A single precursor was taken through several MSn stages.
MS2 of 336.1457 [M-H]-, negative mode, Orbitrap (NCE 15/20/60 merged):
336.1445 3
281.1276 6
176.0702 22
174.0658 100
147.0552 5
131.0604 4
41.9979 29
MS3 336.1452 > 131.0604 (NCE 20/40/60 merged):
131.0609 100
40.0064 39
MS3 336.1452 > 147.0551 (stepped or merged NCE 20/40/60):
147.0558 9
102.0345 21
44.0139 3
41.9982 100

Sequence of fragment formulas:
C18H18N5O2- -(C12H13O2)-> C6H5N5-
1. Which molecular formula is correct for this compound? C18H19N5O2
2. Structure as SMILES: O=C(NC(CO)Cc1ccccc1)C(c1ccccc1)n1cnnn1
